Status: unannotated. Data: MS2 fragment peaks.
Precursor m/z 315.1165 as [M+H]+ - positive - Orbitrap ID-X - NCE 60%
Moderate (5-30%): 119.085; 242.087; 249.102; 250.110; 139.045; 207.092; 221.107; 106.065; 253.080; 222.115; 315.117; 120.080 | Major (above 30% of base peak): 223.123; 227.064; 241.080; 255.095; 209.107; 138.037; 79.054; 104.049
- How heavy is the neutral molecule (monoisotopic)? 314.1089
- Precursor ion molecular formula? C17H19N2O2S+
- Annotate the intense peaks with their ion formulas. 255.095 C15H15N2S+, 241.080 C14H13N2S+, 227.064 C13H11N2S+
- Which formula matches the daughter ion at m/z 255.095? C15H15N2S+
- Which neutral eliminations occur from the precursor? C3H6O2 (C3H6O2 (methyl acetate or propionic acid)) to 241.080; C4H8O2 (C4H8O2) to 227.064
- Formula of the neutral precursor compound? C17H18N2O2S
- Ring/double-bond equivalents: 10
- Please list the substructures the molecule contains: ester, methoxy, thioether, benzene ring, pyrimidine
- Structure, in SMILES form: c1ccccc1-c1nc2c(c(SCC(=O)OC)n1)CCCC2
